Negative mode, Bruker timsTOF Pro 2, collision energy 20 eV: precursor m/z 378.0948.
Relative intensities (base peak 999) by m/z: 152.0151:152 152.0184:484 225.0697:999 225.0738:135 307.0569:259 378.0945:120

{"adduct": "[M-H]-", "formula": "C17H21N3O3S2", "smiles": "CC(=O)NCc1ccc(S(=O)(=O)N(C2CC2)C(C)c2ccccn2)s1"}
